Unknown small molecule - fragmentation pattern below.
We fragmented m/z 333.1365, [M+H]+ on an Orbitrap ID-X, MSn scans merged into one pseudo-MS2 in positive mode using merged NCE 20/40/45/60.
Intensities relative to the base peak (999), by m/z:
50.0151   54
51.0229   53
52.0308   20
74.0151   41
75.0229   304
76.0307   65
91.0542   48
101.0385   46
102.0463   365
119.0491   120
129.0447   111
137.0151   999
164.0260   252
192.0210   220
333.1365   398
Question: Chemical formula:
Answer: C18H21ClN2O2
Question: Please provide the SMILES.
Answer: Clc1ccc(-c2nc(CN3CCOC4CCCCC43)co2)cc1
